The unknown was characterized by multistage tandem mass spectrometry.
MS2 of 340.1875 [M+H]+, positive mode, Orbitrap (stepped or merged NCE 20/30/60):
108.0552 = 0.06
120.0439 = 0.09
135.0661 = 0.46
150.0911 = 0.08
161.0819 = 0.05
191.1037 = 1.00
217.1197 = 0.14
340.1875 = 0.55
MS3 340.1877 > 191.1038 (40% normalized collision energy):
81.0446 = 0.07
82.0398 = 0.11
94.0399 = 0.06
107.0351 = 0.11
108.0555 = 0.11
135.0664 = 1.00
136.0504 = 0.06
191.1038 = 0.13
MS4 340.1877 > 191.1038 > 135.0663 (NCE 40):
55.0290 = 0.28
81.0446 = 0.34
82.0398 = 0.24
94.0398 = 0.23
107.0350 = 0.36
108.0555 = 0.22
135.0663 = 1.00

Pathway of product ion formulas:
C17H22N7O+ -(C9H11NO)-> C8H11N6+ -(C2H4N2)-> C6H7N4+
Formula	C17H21N7O
Smiles	CCn1nnc2c(N3CCN(c4ccccc4OC)CC3)ncnc21
